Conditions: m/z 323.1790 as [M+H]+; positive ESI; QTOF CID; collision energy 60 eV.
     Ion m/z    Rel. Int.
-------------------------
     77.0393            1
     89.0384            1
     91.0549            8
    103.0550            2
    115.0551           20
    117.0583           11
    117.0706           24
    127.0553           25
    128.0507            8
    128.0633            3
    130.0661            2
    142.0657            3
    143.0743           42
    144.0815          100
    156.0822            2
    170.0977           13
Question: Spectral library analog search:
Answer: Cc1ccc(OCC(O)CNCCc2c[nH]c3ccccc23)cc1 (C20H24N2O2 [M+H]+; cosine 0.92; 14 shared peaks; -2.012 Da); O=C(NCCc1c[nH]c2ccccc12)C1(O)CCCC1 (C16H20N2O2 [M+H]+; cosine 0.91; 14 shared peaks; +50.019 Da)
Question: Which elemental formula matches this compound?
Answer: C17H26N2O2S
Question: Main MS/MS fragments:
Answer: 144.0815 C10H10N+; 143.0743 C10H9N+; 127.0553 C10H7+
Question: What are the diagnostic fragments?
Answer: 130.0661 = indolylmethyl (quinolinium)
Question: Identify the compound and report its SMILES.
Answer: CCCC(CCC)S(=O)(=O)NCCc1c[nH]c2ccccc12
Question: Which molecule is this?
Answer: N-[2-(1H-indol-3-yl)ethyl]heptane-4-sulfonamide
